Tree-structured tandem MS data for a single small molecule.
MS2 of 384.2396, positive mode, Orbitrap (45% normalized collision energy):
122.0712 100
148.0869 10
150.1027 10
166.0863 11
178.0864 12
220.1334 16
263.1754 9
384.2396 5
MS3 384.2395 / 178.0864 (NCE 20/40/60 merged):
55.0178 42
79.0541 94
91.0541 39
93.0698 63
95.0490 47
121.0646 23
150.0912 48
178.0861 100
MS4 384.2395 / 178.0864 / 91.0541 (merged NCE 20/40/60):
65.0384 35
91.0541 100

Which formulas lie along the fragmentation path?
C21H30N5O2+, minus C11H18N4 gives C10H12NO2+, minus C3H5NO2 gives C7H7+
{"adduct": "[M+H]+", "formula": "C21H29N5O2", "class": "Diazinanes / Piperazines", "smiles": "O=C1C2C3CCC(C3)C2C(=O)N1CCCCN1CCN(c2ncccn2)CC1", "name": "Tandospirone"}
